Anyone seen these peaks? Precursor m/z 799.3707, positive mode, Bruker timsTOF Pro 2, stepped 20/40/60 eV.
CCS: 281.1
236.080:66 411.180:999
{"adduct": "[2M+Na]+", "formula": "C23H24N4O2", "precursor_ion": "C46H48N8NaO4+", "smiles": "c1cccc(C(C)NC(=O)N2CC=C(c3ccc(O)cc3)CC2)c1-n1cccn1"}
